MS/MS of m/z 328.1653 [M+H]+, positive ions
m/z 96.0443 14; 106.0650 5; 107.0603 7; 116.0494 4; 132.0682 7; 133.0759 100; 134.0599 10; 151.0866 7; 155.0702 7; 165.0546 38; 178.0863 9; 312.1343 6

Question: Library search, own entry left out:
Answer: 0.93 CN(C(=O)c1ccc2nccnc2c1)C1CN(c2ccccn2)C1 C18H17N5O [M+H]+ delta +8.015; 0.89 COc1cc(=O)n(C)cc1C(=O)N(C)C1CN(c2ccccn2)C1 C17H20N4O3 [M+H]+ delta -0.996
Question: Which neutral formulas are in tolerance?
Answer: C16H23F2N3S (-0.2 ppm), C18H21N3O3 (-0.8 ppm), C13H21F4N3O2 (+3.2 ppm), C12H27Cl2N5O (-3.8 ppm), C18H24ClF2N (+4.6 ppm); 18 CHNOPSFCl formulas within 5 ppm
Question: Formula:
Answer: C18H21N3O3
Question: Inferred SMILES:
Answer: COc1ccc(C(=O)N(C)C2CN(c3ccccn3)C2)cc1OC
Question: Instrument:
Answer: Orbitrap ID-X
Question: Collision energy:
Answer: NCE 60
